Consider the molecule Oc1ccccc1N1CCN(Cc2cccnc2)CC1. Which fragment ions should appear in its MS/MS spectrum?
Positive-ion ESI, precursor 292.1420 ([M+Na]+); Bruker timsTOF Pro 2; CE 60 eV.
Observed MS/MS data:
strong (>30%): 109.077
medium (5-30%): 68.050 70.065 77.039 79.055 80.050 82.065
weak (<5%): 81.070 92.050
Ion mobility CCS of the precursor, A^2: 163.1
